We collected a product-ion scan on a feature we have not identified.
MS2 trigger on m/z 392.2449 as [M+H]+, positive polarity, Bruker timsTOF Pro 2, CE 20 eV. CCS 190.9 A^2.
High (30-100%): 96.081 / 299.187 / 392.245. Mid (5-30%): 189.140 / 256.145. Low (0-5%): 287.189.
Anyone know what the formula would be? C23H29N5O
Functional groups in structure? tertiary amine, pyridine, piperidine, pyrimidine
Q: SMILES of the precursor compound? Cc1cccn2c(=O)cc(CN(C)C3CCN(CCc4ccncc4)CC3)nc12
